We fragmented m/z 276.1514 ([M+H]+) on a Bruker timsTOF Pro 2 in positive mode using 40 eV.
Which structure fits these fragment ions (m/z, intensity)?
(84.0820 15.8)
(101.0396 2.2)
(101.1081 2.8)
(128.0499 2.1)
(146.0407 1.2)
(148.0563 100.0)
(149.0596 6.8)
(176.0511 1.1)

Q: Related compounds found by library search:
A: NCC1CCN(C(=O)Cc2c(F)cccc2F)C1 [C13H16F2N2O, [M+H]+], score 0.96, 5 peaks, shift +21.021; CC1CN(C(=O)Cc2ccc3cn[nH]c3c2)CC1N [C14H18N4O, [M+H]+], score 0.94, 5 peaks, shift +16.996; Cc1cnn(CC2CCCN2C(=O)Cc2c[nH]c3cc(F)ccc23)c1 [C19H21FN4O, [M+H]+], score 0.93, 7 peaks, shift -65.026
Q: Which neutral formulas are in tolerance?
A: C15H18FN3O (+2.7 ppm), C14H23ClFNO (-4.0 ppm), C18H17N3 (+6.8 ppm), C10H18F5N3 (+7.4 ppm); 13 CHNOPSFCl formulas within 10 ppm
Q: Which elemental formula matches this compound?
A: C15H18FN3O
Q: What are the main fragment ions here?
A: 148.0563 C9H7FN+; 84.0820 C5H10N+
Q: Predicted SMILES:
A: CC1C(N)CCN1C(=O)Cc1c[nH]c2ccc(F)cc12
